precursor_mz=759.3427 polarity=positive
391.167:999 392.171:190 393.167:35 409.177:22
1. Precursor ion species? [2M+Na]+
2. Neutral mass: 368.1770
3. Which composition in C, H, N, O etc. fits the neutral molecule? C18H28N2O4S
4. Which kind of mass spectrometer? Bruker timsTOF Pro 2
5. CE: 40 eV
6. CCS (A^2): 255.2
